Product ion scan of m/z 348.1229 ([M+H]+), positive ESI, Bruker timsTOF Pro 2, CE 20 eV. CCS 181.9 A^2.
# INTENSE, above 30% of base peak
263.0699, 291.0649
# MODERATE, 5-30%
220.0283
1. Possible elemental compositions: C16H18ClN5O2 (+2.1 ppm), C15H19F2NO6 (-7.0 ppm), C17H21N3OS2 (+8.7 ppm); 77 CHNOPSFCl formulas within 10 ppm
2. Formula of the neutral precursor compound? C16H18ClN5O2
3. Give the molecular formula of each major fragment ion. 291.0649 C13H12ClN4O2+; 263.0699 C12H12ClN4O+; 220.0283 C10H7ClN3O+
4. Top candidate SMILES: Cc1nc(C(=O)N(C)CC(=O)NC2CC2)nn1-c1ccccc1Cl
5. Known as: 2-{1-[1-(2-chlorophenyl)-5-methyl-1H-1,2,4-triazol-3-yl]-N-methylformamido}-N-cyclopropylacetamide
